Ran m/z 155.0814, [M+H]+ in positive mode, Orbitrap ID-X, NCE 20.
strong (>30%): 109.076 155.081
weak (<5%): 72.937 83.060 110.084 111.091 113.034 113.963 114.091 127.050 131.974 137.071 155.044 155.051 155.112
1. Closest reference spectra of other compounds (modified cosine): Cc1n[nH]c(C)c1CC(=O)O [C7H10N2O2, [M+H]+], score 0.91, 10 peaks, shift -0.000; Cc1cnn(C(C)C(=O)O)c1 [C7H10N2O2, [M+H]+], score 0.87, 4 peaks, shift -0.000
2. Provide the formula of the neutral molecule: C7H10N2O2
3. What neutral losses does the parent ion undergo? CO2 (carbon dioxide) to 111.091; CH2O2 (formic acid (or H2O + CO)) to 109.076
4. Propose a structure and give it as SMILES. Cn1nc(C)cc1CC(=O)O
